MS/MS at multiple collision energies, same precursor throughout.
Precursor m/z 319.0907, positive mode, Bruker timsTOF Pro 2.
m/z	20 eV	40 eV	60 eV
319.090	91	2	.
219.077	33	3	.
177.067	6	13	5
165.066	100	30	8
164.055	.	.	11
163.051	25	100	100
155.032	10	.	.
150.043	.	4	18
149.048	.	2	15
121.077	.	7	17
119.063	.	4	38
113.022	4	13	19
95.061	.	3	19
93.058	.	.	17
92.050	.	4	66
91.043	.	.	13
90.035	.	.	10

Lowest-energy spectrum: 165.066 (C8H9N2O2+) on top. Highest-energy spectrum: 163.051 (C8H7N2O2+) on top.
adduct: [M+H]+
fragments: 219.077 C11H11N2O3+; 165.066 C8H9N2O2+; 163.051 C8H7N2O2+; 155.032 C5H6F3O2+; 149.048 C8H7NO2+; 113.022 C3H4F3O+
formula: C13H13F3N2O4
smiles: Cn1c(=O)oc2cc(NC(=O)CCOCC(F)(F)F)ccc21
